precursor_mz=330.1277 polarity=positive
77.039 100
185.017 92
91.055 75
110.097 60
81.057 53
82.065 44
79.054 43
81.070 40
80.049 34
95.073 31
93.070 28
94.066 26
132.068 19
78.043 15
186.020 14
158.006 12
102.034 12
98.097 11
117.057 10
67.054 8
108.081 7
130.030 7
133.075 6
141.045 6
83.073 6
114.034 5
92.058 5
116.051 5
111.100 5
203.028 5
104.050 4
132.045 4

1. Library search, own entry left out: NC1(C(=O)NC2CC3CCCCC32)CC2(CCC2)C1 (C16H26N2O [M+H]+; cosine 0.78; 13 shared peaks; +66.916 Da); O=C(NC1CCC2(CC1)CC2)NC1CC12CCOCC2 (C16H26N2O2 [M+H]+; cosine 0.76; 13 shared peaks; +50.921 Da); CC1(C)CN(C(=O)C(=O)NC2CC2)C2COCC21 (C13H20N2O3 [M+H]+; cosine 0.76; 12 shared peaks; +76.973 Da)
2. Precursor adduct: [M+H]+
3. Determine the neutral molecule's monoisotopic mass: 329.1198
4. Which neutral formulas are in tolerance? C17H19N3O2S (+1.9 ppm), C16H21ClFNO3 (+3.1 ppm), C14H21Cl2N5 (+9.2 ppm); 54 CHNOPSFCl formulas within 10 ppm
5. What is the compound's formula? C17H19N3O2S
6. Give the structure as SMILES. O=C(Nc1csnc1-c1ccccc1)NC1CCOC1C1CC1
7. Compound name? rac-3-[(2R,3S)-2-cyclopropyloxolan-3-yl]-1-(3-phenyl-1,2-thiazol-4-yl)urea
8. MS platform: Bruker timsTOF Pro 2
9. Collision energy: 60 eV
10. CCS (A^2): 173.3
